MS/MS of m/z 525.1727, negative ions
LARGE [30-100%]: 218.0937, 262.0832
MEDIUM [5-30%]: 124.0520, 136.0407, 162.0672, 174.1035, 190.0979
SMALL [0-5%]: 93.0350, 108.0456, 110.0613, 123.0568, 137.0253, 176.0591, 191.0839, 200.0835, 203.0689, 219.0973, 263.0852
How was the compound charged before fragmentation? [2M-H]-. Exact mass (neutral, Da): 263.0906. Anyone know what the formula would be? C12H13N3O4. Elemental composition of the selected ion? C24H25N6O8-. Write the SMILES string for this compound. Cc1oc(CNC(=O)c2ccnn2C)cc1C(=O)O. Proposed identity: 2-methyl-5-{[(1-methyl-1H-pyrazol-5-yl)formamido]methyl}furan-3-carboxylic acid. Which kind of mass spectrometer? Bruker timsTOF Pro 2. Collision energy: 40 eV. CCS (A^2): 222.0.
